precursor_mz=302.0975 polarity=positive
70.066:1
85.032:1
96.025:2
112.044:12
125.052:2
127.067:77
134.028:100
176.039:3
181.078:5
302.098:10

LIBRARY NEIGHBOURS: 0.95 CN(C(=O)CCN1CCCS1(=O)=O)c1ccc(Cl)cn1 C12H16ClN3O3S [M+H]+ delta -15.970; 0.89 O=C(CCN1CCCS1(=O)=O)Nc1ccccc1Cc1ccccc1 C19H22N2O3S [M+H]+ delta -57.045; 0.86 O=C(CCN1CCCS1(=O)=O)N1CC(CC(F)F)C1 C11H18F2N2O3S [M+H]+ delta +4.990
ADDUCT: [M+H]+
CANDIDATE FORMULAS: C12H16FN3O3S (+1.9 ppm), C10H16ClN7S (+8.6 ppm), C9H20FN3O3S2 (-9.3 ppm); 44 CHNOPSFCl formulas within 10 ppm
FORMULA: C12H16FN3O3S
FRAGMENTS: 134.028 C4H8NO2S+, 127.067 C6H8FN2+
RDBE: 6
NAME: 3-(1,1-dioxo-1lambda6,2-thiazolidin-2-yl)-N-(3-fluoropyridin-2-yl)-N-methylpropanamide
SMILES: CN(C(=O)CCN1CCCS1(=O)=O)c1ncccc1F
INSTRUMENT: Bruker timsTOF Pro 2
COLLISION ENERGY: stepped 20/40/60 eV
CCS: 157.8
